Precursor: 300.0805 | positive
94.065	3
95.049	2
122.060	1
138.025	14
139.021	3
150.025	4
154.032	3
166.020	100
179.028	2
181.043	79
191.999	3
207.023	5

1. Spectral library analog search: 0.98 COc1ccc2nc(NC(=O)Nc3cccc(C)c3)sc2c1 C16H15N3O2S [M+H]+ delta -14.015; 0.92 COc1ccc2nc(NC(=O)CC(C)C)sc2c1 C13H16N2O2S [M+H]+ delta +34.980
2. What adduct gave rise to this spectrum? [M+H]+
3. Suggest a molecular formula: C15H13N3O2S
4. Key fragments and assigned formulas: 181.043 C8H9N2OS+, 166.020 C7H6N2OS+, 138.025 C6H6N2S+
5. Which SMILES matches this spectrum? COc1ccc2nc(NC(=O)Nc3ccccc3)sc2c1
6. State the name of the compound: Frentizole
7. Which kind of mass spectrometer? Orbitrap ID-X
8. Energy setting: NCE 60%
